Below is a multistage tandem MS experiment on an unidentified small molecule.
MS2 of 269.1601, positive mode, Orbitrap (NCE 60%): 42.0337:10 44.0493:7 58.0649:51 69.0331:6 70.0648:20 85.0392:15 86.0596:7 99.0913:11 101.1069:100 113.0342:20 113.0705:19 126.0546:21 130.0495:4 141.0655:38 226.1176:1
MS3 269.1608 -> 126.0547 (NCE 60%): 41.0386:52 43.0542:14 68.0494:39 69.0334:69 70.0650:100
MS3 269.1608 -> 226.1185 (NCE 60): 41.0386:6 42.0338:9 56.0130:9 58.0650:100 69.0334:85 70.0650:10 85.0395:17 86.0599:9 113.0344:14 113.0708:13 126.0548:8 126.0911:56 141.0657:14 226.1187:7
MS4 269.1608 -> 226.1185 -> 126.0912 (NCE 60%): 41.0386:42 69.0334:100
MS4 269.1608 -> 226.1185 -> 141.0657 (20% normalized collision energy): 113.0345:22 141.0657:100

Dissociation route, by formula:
C12H21N4O3+ -(C6H13N3O)-> C6H8NO2+
C12H21N4O3+ -(C2H5N)-> C10H16N3O3+ -(C3H4N2O2)-> C7H12NO+
C12H21N4O3+ -(C2H5N)-> C10H16N3O3+ -(C4H7NO)-> C6H9N2O2+
1. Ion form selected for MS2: [M+H]+
2. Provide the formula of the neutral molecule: C12H20N4O3
3. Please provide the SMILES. CN1CCN(C(=O)CCCN2C(=O)CNC2=O)CC1
